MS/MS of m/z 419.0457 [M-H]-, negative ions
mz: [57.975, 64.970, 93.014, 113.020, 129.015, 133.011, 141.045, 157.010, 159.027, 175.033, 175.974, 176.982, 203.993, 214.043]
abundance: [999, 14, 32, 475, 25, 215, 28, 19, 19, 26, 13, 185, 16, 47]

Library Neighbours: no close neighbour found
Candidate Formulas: C18H14F2N4O2S2 (+0.8 ppm), C23H17ClN2S2 (+1.9 ppm), C11H18ClF5N2O5S (-3.7 ppm); 153 CHNOPSFCl formulas within 5 ppm
Formula: C18H14F2N4O2S2
Fragments: 113.020 C6H3F2-, 93.014 C6H2F-
Smiles: Cc1nn2c(CNS(=O)(=O)c3cc(F)cc(F)c3)c(-c3ccccc3)nc2s1
Name: 3,5-DIFLUORO-N-({2-METHYL-6-PHENYLIMIDAZO[2,1-B][1,3,4]THIADIAZOL-5-YL}METHYL)BENZENE-1-SULFONAMIDE
Instrument: Orbitrap ID-X
Collision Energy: NCE 60%
